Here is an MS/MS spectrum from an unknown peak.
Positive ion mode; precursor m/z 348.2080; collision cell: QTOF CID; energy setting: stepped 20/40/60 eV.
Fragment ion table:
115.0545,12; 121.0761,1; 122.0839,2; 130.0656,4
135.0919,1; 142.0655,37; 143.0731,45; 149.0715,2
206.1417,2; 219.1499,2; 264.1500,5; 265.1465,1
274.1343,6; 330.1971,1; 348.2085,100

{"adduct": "[M+H]+", "precursor_ion": "C22H26N3O+", "formula": "C22H25N3O", "groups": "amide; aniline nitrogen; benzene ring; pyridine", "smiles": "Cc1ccc(NCc2cnc3ccccc3c2)cc1NC(=O)C(C)(C)C"}
